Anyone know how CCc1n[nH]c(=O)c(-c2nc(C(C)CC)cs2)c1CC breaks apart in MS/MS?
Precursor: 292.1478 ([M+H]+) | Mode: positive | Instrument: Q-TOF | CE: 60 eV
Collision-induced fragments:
85.011	24
149.030	14
150.038	21
162.038	100
163.075	16
164.053	25
175.033	14
176.049	28
177.056	11
178.098	66
189.050	10
192.084	20
205.081	12
246.071	17
248.087	19
262.102	67
